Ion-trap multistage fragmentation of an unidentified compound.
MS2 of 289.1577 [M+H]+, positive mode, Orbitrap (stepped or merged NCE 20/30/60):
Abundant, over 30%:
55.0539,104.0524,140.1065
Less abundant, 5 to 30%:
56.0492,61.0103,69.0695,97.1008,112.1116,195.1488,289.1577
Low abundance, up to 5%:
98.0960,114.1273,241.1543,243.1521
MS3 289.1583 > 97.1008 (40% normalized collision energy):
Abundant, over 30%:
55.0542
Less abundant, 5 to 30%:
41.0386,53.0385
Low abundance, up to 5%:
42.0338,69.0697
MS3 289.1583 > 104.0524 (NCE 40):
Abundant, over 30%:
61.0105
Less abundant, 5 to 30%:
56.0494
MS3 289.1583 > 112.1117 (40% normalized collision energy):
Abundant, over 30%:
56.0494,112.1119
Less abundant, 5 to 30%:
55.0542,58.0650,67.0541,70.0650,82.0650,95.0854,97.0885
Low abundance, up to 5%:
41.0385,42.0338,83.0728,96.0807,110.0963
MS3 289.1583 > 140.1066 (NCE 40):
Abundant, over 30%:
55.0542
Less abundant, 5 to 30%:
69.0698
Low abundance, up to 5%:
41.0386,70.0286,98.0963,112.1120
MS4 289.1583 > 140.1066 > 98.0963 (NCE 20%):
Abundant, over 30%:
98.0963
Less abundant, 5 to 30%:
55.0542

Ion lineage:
C13H25N2O3S+ -(C6H12N2O3S)-> C7H13+
C13H25N2O3S+ -(C9H15NO3)-> C4H10NS+
C13H25N2O3S+ -(C6H11NO3S)-> C7H14N+
C13H25N2O3S+ -(C5H11NO2S)-> C8H14NO+ -(C2H2O)-> C6H12N+
Formula	C13H24N2O3S
Smiles	CSCCC(NC(=O)N1CC(C)CC(C)C1)C(=O)O
